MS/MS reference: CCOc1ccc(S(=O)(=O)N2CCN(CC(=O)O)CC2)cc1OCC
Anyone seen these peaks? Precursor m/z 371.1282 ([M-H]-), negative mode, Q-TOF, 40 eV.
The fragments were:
S [>30%]	200.015,228.034 [C9H10NO4S-]
M [5-30%]	77.966 [NO2S-],108.022,123.009,136.054 [C8H8O2-],152.049,171.983,198.995,200.002,229.054 [C10H13O4S-],327.139 [C15H23N2O4S-],342.089 [C14H18N2O6S-],343.097 [C14H19N2O6S-]
W [<5%]	109.030 [C6H5O2-],165.092 [C10H13O2-],170.976,270.068 [C11H14N2O4S-],271.076 [C11H15N2O4S-]
Collision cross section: 178.6
